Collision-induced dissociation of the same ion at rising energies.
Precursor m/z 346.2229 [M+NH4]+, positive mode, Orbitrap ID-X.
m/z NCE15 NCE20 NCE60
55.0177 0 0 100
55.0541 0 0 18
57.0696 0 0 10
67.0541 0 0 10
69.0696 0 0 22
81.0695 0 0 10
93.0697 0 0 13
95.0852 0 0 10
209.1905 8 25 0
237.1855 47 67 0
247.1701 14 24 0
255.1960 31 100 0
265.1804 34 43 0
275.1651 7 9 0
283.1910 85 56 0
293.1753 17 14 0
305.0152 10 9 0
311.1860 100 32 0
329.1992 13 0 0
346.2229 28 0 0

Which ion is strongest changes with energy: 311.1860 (C17H27O5+) at the low end, 55.0177 (C3H3O+) at the high end.
Question: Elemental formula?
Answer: C17H28O6
Question: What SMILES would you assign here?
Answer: CCCCCCCCCCC(C(=O)O)C1(C(=O)O)CCC(=O)O1
Question: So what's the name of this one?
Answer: Spiculisporic acid
